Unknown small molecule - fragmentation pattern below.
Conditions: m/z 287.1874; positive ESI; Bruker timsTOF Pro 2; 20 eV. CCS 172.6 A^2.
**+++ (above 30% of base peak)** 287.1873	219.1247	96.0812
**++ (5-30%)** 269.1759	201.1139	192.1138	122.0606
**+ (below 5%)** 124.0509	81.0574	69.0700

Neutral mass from [M+H]+: 287.1874 - 1.0073 = 286.1801 Da.
11 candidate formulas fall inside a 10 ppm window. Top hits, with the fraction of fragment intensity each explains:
C13H23FN4O2 -1.3 ppm, 39%
C16H22N4O +2.7 ppm, 95%
C14H27N2O2P -3.1 ppm, 38%
C16H30S2 +4.3 ppm, 50%
C13H26N4OS -9.1 ppm, 39%
The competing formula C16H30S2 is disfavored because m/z 96.0812, explained by C16H22N4O as C6H10N+, is not a subformula ion of it.
The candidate C16H22N4O wins on explained fragment intensity; error +2.7 ppm, RDBE 8.
Which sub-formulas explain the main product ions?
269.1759 C16H21N4+, loss of water (H2O)
219.1247 C11H15N4O+, loss of C5H8
201.1139 C11H13N4+, loss of C5H10O
192.1138 C10H14N3O+, loss of C6H9N
124.0509 C5H6N3O+, loss of C11H17N
122.0606 C7H8NO+, loss of C9H15N3
96.0812 C6H10N+, loss of C10H13N3O
69.0700 C5H9+, loss of C11H14N4O
Give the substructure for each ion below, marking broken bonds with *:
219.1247 *n1nc(NC(=O)c2ccc(C)n2C)cc1C
192.1138 *C(=O)Nc1cc(C)n(C(C)C2CC2)n1
124.0509 *C(=O)Nc1cc(C)n(*)n1
122.0606 *C(=O)c1ccc(C)n1C
Compound: Cc1cc(NC(=O)c2ccc(C)n2C)nn1C(C)C1CC1; Formula: C16H22N4O
